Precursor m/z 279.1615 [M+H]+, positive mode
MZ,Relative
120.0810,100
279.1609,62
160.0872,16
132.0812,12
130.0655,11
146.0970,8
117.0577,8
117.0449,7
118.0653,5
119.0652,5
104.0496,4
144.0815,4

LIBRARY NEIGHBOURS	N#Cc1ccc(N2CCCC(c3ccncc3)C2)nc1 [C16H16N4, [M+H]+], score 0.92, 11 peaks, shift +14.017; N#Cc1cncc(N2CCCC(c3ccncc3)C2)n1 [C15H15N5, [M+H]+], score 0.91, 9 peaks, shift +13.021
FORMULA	C17H18N4
FRAGMENTS	160.0872 C9H10N3+, 146.0970 C10H12N+, 132.0812 C9H10N+, 130.0655 C9H8N+, 120.0810 C8H10N+, 118.0653 C8H8N+, 117.0577 C8H7N+, 117.0449 C7H5N2+
SMILES	Cc1nc(N2CCCC(c3ccncc3)C2)ccc1C#N
NAME	2-methyl-6-[3-(pyridin-4-yl)piperidin-1-yl]pyridine-3-carbonitrile
INSTRUMENT	Bruker timsTOF Pro 2
COLLISION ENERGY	20/40/60 eV combined
